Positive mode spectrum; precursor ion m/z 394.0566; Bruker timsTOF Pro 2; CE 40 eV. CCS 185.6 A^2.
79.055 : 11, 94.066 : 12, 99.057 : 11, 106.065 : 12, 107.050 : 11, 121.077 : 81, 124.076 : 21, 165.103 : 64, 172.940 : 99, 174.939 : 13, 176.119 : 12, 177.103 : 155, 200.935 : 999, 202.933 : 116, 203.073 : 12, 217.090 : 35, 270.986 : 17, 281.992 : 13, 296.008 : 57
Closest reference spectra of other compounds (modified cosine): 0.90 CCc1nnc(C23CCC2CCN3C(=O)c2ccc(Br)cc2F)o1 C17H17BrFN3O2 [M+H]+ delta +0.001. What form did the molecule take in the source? [M+H]+. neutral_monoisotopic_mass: 393.0488. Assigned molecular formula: C17H17BrFN3O2. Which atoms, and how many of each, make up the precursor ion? C17H18BrFN3O2+. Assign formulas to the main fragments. 296.008 C13H12BrFNO+; 217.090 C13H12FNO+; 200.935 C7H3BrFO+; 172.940 C6H3BrF+. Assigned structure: CCc1nnc(C23CCC2CCN3C(=O)c2cc(F)cc(Br)c2)o1. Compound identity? rac-(1R,5R)-2-(3-bromo-5-fluorobenzoyl)-1-(5-ethyl-1,3,4-oxadiazol-2-yl)-2-azabicyclo[3.2.0]heptane.
